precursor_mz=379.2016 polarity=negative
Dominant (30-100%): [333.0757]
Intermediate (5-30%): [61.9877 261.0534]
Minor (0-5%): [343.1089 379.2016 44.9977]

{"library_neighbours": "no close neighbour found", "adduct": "[M+Cl]-", "neutral_mass": "344.2325", "formula": "C18H28N6O", "smiles": "CC(NC(=O)NC1CC(C)(C)NC(C)(C)C1)c1nnc2ccccn12", "instrument": "Orbitrap ID-X", "collision_energy": "NCE 20"}
